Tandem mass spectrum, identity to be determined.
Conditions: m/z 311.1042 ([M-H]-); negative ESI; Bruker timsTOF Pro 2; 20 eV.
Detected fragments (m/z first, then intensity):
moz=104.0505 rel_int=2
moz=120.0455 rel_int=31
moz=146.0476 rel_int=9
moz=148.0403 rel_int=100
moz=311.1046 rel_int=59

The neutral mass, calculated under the [M-H]- assumption, is 311.1042 + 1.0073 = 312.1115 Da.
10 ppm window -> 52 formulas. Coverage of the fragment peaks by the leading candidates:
C10H16N8O2S -0.7 ppm, 100%
C17H16N2O4 +1.5 ppm, 100%
C14H17FN2O5 -2.2 ppm, 100%
Fragment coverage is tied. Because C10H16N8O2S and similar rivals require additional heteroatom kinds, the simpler C17H16N2O4 is chosen (+1.5 ppm; RDBE 11).
Annotated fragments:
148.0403 C8H6NO2-, loss of C9H9NO2
120.0455 C7H6NO-, loss of C10H9NO3
Substructure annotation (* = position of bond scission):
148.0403 *Cn1c(=O)oc2ccccc21
120.0455 *NCc1cccc(O*)c1
Compound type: Organoheterocyclic compounds > Benzoxazoles
Result: N-[(3-methoxyphenyl)methyl]-2-(2-oxo-2,3-dihydro-1,3-benzoxazol-3-yl)acetamide | C17H16N2O4 | COc1cccc(CNC(=O)Cn2c(=O)oc3ccccc32)c1
